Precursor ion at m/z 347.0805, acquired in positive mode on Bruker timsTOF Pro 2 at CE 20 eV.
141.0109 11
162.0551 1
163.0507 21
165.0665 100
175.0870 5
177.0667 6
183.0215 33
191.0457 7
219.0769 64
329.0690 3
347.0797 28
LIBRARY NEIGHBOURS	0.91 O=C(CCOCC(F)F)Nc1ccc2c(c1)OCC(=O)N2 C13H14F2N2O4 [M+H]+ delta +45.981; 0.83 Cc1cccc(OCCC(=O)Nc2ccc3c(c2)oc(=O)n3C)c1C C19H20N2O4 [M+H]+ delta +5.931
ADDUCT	[M+H]+
CANDIDATE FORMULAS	C11H17ClF2N2O6 (-3.2 ppm), C17H15ClN2O4 (+3.4 ppm), C19H6N8 (+4.9 ppm), C12H21ClF2N2OS2 (-5.7 ppm); 112 CHNOPSFCl formulas within 10 ppm
FORMULA	C17H15ClN2O4
FRAGMENTS	219.0769 C11H11N2O3+, 183.0215 C9H8ClO2+, 165.0665 C8H9N2O2+, 163.0507 C8H7N2O2+, 141.0109 C7H6ClO+
SMILES	Cn1c(=O)oc2cc(NC(=O)CCOc3ccccc3Cl)ccc21
